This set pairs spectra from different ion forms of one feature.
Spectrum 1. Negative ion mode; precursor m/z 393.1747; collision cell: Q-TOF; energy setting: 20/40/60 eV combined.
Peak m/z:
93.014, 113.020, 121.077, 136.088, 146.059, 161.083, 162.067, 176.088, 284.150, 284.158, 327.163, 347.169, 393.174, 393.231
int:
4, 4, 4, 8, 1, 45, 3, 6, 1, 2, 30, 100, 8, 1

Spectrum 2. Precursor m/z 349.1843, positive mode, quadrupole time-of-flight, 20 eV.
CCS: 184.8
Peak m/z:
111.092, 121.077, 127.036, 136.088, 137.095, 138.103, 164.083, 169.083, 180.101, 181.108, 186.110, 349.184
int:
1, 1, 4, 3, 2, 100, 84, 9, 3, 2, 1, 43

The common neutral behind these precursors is 348.1765 from 393.1747 as [M+HCOO]-; 348.1770 from 349.1843 as [M+H]+.
1. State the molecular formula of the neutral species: C18H22F2N4O
2. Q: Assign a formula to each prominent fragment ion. from the [M+HCOO]- precursor, 347.169 C18H21F2N4O-, 327.163 C18H20FN4O-, 176.088 C11H11FN-, 161.083 C8H9N4-, 136.088 C7H10N3-
3. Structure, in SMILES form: Cc1cc(CNC(=O)NC(c2ccc(F)cc2F)C(C)C)nc(C)n1
